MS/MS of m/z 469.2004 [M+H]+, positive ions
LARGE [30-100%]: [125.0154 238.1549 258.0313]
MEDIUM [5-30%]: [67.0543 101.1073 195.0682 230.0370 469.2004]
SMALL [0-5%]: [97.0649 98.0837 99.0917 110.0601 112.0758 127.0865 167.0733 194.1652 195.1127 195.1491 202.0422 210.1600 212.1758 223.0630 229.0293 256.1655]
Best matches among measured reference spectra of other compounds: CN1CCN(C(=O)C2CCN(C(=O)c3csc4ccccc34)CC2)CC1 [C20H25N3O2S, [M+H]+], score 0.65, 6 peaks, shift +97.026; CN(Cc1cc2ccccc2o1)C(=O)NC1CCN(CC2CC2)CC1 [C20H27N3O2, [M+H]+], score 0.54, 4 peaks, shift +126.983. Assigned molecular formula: C25H29ClN4O3. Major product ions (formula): 258.0313 C14H9ClNO2+, 238.1549 C12H20N3O2+, 230.0370 C13H9ClNO+, 167.0733 C12H9N+, 127.0865 C6H11N2O+, 125.0154 C7H6Cl+, 101.1073 C5H13N2+, 67.0543 C5H7+. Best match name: 1-(1-{4-[(4-CHLOROPHENYL)METHYL]-4H-FURO[3,2-B]PYRROLE-5-CARBONYL}PIPERIDINE-4-CARBONYL)-4-METHYLPIPERAZINE. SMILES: CN1CCN(C(=O)C2CCN(C(=O)c3cc4occc4n3Cc3ccc(Cl)cc3)CC2)CC1. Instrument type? Orbitrap ID-X. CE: stepped or merged NCE 20/30/60.
